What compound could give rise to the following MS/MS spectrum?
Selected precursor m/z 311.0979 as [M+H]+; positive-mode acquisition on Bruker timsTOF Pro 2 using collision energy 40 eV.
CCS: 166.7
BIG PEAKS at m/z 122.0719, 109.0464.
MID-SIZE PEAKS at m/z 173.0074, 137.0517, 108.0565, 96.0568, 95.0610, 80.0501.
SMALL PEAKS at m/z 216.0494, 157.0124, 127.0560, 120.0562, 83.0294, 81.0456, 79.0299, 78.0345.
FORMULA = C13H15FN4O2S
SMILES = c1ccnc(NCCNS(=O)(=O)c2ccc(F)c(C)c2)n1
